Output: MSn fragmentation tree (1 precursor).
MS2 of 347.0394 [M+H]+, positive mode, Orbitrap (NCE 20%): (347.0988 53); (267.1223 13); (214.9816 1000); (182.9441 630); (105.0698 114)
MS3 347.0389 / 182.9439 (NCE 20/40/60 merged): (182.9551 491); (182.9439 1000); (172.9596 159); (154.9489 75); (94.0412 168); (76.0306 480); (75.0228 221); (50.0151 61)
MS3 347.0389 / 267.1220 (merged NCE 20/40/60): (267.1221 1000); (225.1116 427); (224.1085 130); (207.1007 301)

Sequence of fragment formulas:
C16H16BrN2O2+, minus C9H12N2O gives C7H4BrO+
Q: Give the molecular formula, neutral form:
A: C16H15BrN2O2
Q: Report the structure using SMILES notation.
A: O=C(CCc1ccccc1)NNC(=O)c1ccccc1Br
Q: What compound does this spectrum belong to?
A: 2-bromo-N'-(3-phenylpropanoyl)benzohydrazide
